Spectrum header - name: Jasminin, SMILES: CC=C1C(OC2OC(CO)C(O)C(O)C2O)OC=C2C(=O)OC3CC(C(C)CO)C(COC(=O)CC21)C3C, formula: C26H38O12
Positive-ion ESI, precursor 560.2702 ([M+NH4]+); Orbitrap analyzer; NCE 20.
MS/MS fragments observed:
+++ [> 30 %]: 95.0856,135.1170,151.0392 [C8H7O3+],153.1276,211.0607 [C10H11O5+],363.1808 [C20H27O6+] | ++ [5–30 %]: 151.1119,193.0500 [C10H9O4+],345.1700 [C20H25O5+] | + [≤ 5 %]: 107.0856,123.1171,171.1384,303.1602 [C18H23O4+],333.1704 [C19H25O5+],381.1921 [C20H29O7+]
